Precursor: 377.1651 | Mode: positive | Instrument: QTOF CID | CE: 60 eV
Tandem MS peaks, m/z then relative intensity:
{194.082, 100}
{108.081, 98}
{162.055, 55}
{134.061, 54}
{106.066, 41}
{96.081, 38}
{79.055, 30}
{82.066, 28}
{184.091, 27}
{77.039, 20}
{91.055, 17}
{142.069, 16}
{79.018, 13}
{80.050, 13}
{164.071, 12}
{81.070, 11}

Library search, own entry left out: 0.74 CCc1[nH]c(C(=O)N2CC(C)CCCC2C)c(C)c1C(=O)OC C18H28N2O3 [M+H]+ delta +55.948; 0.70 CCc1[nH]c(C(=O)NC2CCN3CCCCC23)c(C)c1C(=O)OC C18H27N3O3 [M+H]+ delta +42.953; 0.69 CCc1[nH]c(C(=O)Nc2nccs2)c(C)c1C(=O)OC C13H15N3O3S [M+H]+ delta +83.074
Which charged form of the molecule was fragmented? [M+H]+
Which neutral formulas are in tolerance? C13H19F3N8O2 (-1.3 ppm), C15H22F6N2O2 (-1.9 ppm), C18H24N4O3S (+2.4 ppm), C14H24N4O8 (-4.2 ppm), C13H25ClN8OS (+4.7 ppm); 98 CHNOPSFCl formulas within 10 ppm
Q: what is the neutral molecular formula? C18H24N4O3S
Precursor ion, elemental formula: C18H25N4O3S+
Fragment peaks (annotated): 194.082 C10H12NO3+, 162.055 C9H8NO2+, 108.081 C7H10N+
Enter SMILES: CCc1[nH]c(C(=O)Nc2ncc(C3CCNCC3)s2)c(C)c1C(=O)OC
